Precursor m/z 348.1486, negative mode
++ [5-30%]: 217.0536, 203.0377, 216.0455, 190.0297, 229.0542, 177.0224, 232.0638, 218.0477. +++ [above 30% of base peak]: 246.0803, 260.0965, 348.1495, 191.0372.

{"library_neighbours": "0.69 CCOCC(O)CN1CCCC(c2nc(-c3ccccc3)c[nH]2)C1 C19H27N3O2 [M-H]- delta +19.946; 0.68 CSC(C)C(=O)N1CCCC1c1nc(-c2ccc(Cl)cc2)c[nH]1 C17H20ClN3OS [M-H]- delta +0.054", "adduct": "[M-H]-", "formula": "C18H24ClN3O2", "fragments": "260.0965 C14H15ClN3-, 246.0803 C13H13ClN3-, 232.0638 C12H11ClN3-, 229.0542 C13H10ClN2-, 217.0536 C12H10ClN2-, 203.0377 C11H8ClN2-, 191.0372 C10H8ClN2-, 177.0224 C9H6ClN2-", "smiles": "n1c(-c2ccc(Cl)cc2)c[nH]c1C1CCCN1CC(O)COCC", "instrument": "Bruker timsTOF Pro 2", "collision_energy": "40 eV", "ccs": "188.2"}
